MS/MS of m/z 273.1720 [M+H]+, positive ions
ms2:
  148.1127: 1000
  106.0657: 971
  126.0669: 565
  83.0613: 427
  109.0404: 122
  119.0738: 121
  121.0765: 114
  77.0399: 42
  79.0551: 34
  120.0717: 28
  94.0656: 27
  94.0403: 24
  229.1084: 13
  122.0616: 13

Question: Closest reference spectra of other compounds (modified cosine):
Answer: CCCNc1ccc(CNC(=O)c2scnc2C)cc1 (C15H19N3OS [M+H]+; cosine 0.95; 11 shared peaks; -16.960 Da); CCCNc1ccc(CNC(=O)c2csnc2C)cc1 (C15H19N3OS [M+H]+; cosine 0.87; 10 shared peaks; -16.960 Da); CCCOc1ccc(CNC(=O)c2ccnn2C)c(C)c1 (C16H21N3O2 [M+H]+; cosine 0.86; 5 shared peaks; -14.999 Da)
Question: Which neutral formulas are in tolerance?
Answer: C12H21FN4O2 (-0.5 ppm), C13H25N2O2P (-2.4 ppm), C7H22ClFN8 (+2.7 ppm), C15H20N4O (+3.7 ppm), C10H20F4N4 (+8.5 ppm); 11 CHNOPSFCl formulas within 10 ppm
Question: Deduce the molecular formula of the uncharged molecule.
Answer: C15H20N4O
Question: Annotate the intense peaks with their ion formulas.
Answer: 148.1127 C10H14N+; 126.0669 C5H8N3O+; 121.0765 C7H9N2+; 119.0738 C8H9N+; 109.0404 C5H5N2O+; 106.0657 C7H8N+; 83.0613 C4H7N2+; 77.0399 C6H5+
Question: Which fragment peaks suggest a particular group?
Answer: 77.0399 = phenyl
Question: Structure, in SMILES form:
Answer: CCCNc1ccc(CNC(=O)c2ccnn2C)cc1
Question: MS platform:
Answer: Bruker timsTOF Pro 2
Question: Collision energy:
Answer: 40 eV
Question: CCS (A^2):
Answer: 178.9
